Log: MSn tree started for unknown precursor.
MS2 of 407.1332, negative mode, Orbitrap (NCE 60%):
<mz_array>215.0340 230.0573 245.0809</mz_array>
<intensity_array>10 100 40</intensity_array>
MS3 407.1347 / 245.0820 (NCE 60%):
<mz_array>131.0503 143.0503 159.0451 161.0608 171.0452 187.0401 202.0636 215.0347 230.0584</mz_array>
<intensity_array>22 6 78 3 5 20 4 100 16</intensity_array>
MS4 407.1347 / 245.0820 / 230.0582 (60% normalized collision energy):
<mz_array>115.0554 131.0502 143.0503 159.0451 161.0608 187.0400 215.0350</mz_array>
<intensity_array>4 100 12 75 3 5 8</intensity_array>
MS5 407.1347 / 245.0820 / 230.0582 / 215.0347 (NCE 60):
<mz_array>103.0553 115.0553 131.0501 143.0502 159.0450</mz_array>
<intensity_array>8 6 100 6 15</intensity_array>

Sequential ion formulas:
C20H23O9-, minus C6H10O5 gives C14H13O4-, minus CH3 gives C13H10O4-, minus CH3 gives C12H7O4-
adduct	[M-H]-
formula	C20H24O9
name	Torachrysone 8-O-Glucoside
smiles	COc1cc(OC2OC(CO)C(O)C(O)C2O)c2c(O)c(C(C)=O)c(C)cc2c1
reported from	Rheum webbianum, Rheum australe, Rumex patientia, Rumex nepalensis, among others
